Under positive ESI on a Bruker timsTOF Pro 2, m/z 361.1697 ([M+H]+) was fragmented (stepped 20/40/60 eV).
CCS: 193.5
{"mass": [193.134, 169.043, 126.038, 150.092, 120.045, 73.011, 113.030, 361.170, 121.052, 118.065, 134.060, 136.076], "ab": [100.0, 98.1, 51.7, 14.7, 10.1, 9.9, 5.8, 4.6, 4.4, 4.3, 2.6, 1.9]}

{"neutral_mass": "360.1620", "formula": "C18H24N4O2S", "precursor_ion": "C18H25N4O2S+", "fragments": "193.134 C11H17N2O+; 169.043 C7H9N2OS+; 150.092 C9H12NO+; 126.038 C6H8NS+; 120.045 C7H6NO+; 118.065 C8H8N+; 113.030 C5H7NS+", "groups": "methoxy; aniline nitrogen; urea; benzene ring; piperazine; thiazole", "smiles": "COc1ccccc1N1CCN(C(=O)NCCc2ncc(C)s2)CC1", "name": "4-(2-methoxyphenyl)-N-[2-(5-methyl-1,3-thiazol-2-yl)ethyl]piperazine-1-carboxamide"}
